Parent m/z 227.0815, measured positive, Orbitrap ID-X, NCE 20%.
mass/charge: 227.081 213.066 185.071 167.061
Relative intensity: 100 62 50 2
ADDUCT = [M+H]+
NEUTRAL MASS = 226.0742
FORMULA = C13H10N2O2
CLASS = Alkaloids and derivatives / Harmala alkaloids
NP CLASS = Alkaloids > Tryptophan alkaloids
SMILES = COC(=O)c1nccc2c1[nH]c1ccccc12
NAME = Methyl 9H-pyrido(3,4-b)indole-1-carboxylate
MAIN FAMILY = Simaroubaceae
